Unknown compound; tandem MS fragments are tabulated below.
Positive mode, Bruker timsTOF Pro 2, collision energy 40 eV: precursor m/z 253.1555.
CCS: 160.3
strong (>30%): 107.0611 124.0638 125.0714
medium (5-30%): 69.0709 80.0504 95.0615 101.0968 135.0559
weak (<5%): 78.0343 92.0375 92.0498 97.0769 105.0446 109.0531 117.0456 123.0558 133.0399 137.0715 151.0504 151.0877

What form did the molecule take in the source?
[M+H]+
Annotate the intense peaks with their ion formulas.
125.0714 C6H9N2O+, 124.0638 C6H8N2O+, 107.0611 C6H7N2+, 101.0968 C6H13O+, 80.0504 C5H6N+
Composition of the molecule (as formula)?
C13H20N2O3
What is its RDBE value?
5
What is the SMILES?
CCC(C)C(OC)C(=O)Nc1ccc(C)nc1O
Name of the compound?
N-(2-hydroxy-6-methylpyridin-3-yl)-2-methoxy-3-methylpentanamide
